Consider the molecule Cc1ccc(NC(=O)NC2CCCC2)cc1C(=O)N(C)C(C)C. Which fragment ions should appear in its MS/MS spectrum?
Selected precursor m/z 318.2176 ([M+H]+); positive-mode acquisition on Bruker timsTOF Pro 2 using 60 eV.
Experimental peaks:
| Mass | norm. int. | annotation |
| :-: | :-: | :-: |
| 77.038 | 298 | C6H5+ |
| 79.054 | 152 |  |
| 89.038 | 76 | C7H5+ |
| 91.054 | 203 | C7H7+ |
| 93.057 | 468 | C6H7N+ |
| 104.050 | 267 | C7H6N+ |
| 106.065 | 616 | C7H8N+ |
| 108.081 | 338 | C7H10N+ |
| 132.045 | 999 | C8H6NO+ |
| 134.060 | 98 | C8H8NO+ |
| 158.048 | 68 | C9H6N2O+ |
| 160.040 | 417 | C9H6NO2+ |
| 173.071 | 142 | C10H9N2O+ |
Ion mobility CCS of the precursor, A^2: 185.7
